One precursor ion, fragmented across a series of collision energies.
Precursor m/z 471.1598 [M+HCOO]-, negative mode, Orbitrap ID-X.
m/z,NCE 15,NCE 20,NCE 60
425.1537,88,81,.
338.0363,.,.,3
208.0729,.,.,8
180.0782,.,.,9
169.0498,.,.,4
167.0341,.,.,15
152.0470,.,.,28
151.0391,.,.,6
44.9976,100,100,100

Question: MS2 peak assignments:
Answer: 425.1537 C23H25N2O4S-
Question: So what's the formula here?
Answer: C23H26N2O4S
Question: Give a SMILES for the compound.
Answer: CCOc1cc(C(=O)NCc2cncc(-c3ccsc3)c2)cc(OCC)c1OCC
